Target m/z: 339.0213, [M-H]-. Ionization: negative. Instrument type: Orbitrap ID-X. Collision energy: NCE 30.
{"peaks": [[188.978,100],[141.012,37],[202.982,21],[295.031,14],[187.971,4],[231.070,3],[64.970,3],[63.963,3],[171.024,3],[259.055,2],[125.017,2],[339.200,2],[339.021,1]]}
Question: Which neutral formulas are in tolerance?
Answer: C14H13ClN2O4S (+0.4 ppm), C12H9FN4O5S (+2.4 ppm), C15H14ClFN2S2 (+4.4 ppm), C18H10FO4P (-4.4 ppm); 72 CHNOPSFCl formulas within 5 ppm
Question: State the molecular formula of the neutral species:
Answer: C14H13ClN2O4S
Question: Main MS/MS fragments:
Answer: 295.031 C13H12ClN2O2S-; 64.970 HO2S-; 63.963 O2S-
Question: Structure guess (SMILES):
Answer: C(NS(=O)(=O)c1ccc(C(=O)O)c(C)c1)c1cc(Cl)ccn1
